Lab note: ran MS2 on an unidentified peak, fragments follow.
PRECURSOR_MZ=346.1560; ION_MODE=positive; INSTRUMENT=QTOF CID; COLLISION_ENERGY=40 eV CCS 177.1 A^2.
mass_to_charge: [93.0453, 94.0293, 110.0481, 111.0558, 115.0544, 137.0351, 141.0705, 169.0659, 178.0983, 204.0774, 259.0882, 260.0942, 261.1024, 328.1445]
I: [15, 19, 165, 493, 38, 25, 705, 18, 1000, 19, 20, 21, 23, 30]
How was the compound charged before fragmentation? [M+H]+. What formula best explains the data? C21H19N3O2. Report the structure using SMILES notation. N#CCCCOc1cccnc1NC(=O)Cc1cccc2ccccc12. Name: N-[3-(3-cyanopropoxy)pyridin-2-yl]-2-(naphthalen-1-yl)acetamide.
